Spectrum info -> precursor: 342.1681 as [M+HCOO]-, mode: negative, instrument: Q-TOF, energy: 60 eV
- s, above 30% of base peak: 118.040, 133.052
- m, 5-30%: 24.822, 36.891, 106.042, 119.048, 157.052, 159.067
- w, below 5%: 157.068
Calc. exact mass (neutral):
297.1702
Give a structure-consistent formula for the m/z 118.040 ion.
C6H4N3-
Neutral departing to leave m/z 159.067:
C8H13N3O2
Formula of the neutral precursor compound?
C15H19N7
Structural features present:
tertiary amine; aniline nitrogen; pyrrolidine; imidazole
Molecular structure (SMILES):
Cn1cncc1CN1CCC(Nc2ccc3nccn3n2)C1
Exam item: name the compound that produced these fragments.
N-{imidazo[1,2-b]pyridazin-6-yl}-1-[(1-methyl-1H-imidazol-5-yl)methyl]pyrrolidin-3-amine
